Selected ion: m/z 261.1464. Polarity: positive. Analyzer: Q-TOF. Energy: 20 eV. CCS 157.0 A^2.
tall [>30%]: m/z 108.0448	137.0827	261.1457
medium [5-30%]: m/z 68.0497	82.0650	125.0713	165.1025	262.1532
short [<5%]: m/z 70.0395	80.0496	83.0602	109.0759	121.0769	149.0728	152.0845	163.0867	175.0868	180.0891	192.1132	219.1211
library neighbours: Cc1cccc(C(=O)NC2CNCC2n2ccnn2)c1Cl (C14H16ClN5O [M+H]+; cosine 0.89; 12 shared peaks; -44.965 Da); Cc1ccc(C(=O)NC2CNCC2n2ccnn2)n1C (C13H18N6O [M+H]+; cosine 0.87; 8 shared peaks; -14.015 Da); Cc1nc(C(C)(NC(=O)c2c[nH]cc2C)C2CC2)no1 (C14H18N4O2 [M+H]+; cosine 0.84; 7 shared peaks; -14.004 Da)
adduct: [M+H]+
formula: C12H16N6O
smiles: Cn1cccc1C(=O)NC1CNCC1n1ccnn1
